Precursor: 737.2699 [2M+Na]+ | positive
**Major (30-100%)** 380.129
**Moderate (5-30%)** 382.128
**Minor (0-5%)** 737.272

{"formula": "C20H23NO3S", "fragments": "380.129 C20H23NNaO3S+", "instrument": "Bruker timsTOF Pro 2", "collision_energy": "20 eV", "ccs": "252.1"}
